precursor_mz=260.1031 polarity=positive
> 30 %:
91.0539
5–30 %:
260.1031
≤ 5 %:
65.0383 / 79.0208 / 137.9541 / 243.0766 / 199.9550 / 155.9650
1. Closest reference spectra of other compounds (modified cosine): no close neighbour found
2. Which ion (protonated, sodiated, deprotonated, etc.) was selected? [M+H]+
3. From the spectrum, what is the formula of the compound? C13H13N3O3
4. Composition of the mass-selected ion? C13H14N3O3+
5. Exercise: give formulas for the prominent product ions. 91.0539 C7H7+
6. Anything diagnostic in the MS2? 91.0539 = benzyl/tropylium
7. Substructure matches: ketone; benzene ring; pyrimidine
8. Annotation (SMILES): CC(=O)c1c(N)n(Cc2ccccc2)c(=O)[nH]c1=O
9. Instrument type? Orbitrap ID-X
10. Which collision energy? merged NCE 20/30/60
